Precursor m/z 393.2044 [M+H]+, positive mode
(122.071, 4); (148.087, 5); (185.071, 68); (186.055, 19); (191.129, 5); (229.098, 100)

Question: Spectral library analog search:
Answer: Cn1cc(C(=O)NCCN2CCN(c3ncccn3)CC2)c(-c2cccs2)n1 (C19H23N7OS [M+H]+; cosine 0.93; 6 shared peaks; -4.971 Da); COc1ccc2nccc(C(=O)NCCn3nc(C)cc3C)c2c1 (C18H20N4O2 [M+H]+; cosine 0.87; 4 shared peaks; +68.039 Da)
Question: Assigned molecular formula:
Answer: C21H24N6O2
Question: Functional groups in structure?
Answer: amide; tertiary amine; benzene ring; pyridine; piperazine; pyrimidine
Question: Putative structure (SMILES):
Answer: Cc1c(C(=O)NCCN2CCN(c3ncccn3)CC2)c(O)nc2ccccc12
Question: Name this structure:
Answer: 2-hydroxy-4-methyl-N-{2-[4-(pyrimidin-2-yl)piperazin-1-yl]ethyl}quinoline-3-carboxamide
Question: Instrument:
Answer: Bruker timsTOF Pro 2
Question: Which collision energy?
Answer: 40 eV
Question: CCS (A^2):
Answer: 196.3
